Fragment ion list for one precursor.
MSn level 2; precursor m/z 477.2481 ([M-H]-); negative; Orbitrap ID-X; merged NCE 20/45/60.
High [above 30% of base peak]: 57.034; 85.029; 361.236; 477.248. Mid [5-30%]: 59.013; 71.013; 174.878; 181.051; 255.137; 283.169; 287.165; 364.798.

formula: C26H38O8
smiles: C(=O)(O)CCC1(C)C(C(C)(C)O)CCC2(C)C3C(=O)OC(C)(C(=O)OC)C(=O)C3(C)C(=C)CC12
